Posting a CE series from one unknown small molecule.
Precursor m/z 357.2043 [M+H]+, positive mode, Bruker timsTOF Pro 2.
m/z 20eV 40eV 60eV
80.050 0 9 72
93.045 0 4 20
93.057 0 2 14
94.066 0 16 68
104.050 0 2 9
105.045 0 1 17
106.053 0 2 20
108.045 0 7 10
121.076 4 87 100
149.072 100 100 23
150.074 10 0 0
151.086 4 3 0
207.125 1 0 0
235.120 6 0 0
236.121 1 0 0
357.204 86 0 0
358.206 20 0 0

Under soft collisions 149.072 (C8H9N2O+) leads; under hard collisions 121.076 (C7H9N2+) leads.
Q: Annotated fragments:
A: 149.072 C8H9N2O+, 121.076 C7H9N2+, 106.053 C6H6N2+, 105.045 C6H5N2+, 93.057 C6H7N+, 93.045 C5H5N2+, 80.050 C5H6N+
Q: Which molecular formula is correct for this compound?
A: C18H24N6O2
Q: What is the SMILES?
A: CN(C)c1nc(O)cc(C2CCN(C(=O)c3cn(C)nc3C3CC3)C2)n1
